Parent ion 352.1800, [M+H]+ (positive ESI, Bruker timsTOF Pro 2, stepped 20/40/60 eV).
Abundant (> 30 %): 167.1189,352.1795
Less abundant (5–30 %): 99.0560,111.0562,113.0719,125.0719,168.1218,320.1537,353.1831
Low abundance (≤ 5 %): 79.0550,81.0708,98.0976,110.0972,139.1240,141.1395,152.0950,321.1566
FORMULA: C18H26ClN3O2
SMILES: C1CC2CCC(CN1C(=O)NCC(OC)c1ccc(Cl)cc1)N2C
